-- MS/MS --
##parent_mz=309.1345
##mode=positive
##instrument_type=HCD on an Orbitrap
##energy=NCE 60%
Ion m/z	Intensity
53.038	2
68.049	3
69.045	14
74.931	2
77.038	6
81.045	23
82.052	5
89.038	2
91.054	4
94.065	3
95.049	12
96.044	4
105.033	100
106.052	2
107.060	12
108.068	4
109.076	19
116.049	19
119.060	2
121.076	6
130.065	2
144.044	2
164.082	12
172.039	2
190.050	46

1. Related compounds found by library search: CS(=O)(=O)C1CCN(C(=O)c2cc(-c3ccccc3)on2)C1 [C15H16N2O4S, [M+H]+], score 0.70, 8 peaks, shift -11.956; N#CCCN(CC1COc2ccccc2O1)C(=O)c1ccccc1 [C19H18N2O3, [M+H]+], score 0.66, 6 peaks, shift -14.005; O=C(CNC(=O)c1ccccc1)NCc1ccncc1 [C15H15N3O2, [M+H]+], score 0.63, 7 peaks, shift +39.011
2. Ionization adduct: [M+H]+
3. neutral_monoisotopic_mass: 308.1273
4. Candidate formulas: C17H16N4O2 (-0.3 ppm), C17H24OS2 (+1.2 ppm), C11H21ClF4N2O (-2.0 ppm); 20 CHNOPSFCl formulas within 5 ppm
5. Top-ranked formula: C17H16N4O2
6. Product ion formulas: 164.082 C8H10N3O+; 116.049 C8H6N+; 109.076 C6H9N2+; 81.045 C4H5N2+; 69.045 C3H5N2+
7. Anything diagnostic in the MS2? 77.038 = phenyl
8. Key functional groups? amide; benzene ring; imidazole
9. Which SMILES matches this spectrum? O=C(c1cc(-c2ccccc2)on1)N1CC(Cn2ccnc2)C1
